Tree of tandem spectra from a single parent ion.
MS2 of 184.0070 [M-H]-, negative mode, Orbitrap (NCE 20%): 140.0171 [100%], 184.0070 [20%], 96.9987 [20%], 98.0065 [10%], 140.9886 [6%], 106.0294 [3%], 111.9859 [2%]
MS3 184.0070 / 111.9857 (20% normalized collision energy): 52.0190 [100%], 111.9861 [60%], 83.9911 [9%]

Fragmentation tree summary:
C7H6NO3S-, minus C3H4O2 gives C4H2NOS-
Neutral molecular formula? C7H7NO3S. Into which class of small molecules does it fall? N-arylamides. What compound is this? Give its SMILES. CC(=O)Nc1ccc(C(=O)O)s1.
